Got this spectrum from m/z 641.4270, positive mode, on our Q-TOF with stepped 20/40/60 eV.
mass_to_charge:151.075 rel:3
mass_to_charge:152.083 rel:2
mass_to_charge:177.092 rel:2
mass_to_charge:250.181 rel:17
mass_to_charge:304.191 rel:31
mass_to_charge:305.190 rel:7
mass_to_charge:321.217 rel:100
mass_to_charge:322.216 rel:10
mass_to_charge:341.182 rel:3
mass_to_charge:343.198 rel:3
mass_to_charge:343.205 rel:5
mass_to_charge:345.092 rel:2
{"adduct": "[2M+H]+", "neutral_mass": "320.2100", "formula": "C18H28N2O3", "name": "3-amino-1-{2-[2-(3,4-dimethoxyphenyl)ethyl]piperidin-1-yl}propan-1-one", "smiles": "COc1ccc(CCC2CCCCN2C(=O)CCN)cc1OC"}
